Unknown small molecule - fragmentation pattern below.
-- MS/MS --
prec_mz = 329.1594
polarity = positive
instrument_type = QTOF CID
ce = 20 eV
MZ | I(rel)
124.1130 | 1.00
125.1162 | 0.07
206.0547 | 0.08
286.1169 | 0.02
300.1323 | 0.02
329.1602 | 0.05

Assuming [M+H]+, what neutral mass results? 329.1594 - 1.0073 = 328.1521 Da.
Formula: C15H19F3N4O, +3.1 ppm, RDBE 7 (one of 46 candidates at 10 ppm).
Given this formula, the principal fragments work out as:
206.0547 C7H7F3N3O+, loss of C8H13N
124.1130 C8H14N+, loss of C7H6F3N3O
Structural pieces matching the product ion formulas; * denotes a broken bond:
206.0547 *NC(=O)c1nc(C)cc(C(F)(F)F)n1
124.1130 *C1CCC2(CC1)CC2N
All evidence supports C15H19F3N4O with the connectivity Cc1cc(C(F)(F)F)nc(C(=O)NC2CCC3(CC2)CC3N)n1.
